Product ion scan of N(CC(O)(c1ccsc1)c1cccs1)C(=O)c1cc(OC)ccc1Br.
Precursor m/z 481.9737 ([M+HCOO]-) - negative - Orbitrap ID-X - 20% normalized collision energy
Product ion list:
STRONG: [78.919 [Br-]	351.965 [C14H11BrNO3S-]]
MEDIUM: [44.998	435.969 [C18H15BrNO3S2-]]
